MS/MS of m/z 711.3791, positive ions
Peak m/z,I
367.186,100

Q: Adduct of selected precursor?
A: [2M+Na]+
Q: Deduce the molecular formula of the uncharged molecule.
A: C17H24N6O2
Q: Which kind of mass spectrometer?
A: Bruker timsTOF Pro 2
Q: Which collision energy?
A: 60 eV
Q: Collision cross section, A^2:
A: 276.5
